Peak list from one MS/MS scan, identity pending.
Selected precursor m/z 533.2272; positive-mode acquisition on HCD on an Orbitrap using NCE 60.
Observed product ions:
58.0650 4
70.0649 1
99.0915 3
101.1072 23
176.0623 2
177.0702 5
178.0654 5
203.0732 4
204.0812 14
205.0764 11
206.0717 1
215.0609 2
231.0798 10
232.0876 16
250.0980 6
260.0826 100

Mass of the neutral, [M+H]+ basis: 533.2272 - 1.0073 = 532.2199 Da
Taking C29H27F3N6O from the 200 candidates at 5 ppm (+0.1 ppm error, RDBE 18).
Annotated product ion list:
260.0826 C16H10N3O+, loss of C13H18F3N3
101.1072 C5H13N2+, loss of C24H15F3N4O
58.0650 C3H8N+, loss of C26H20F3N5O
Identified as Cc1ccc(C(=O)Nc2ccc(CN3CCN(C)CC3)c(C(F)(F)F)c2)cc1C#Cc1cnc2[nH]ncc2c1 (molecular formula C29H27F3N6O).
